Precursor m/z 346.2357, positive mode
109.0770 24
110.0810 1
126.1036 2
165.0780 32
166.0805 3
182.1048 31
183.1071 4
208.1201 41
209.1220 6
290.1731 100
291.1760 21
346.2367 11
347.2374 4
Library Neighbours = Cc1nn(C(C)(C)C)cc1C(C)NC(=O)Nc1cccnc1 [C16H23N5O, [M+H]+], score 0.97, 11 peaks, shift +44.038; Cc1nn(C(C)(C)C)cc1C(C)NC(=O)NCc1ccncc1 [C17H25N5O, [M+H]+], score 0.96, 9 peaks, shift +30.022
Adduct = [M+H]+
Formula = C17H27N7O
Smiles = C(=O)(Nc1cnc(N(C)C)nc1)NC(C)c1cn(C(C)(C)C)nc1C
Instrument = Bruker timsTOF Pro 2
Collision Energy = 20 eV
Ccs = 192.2
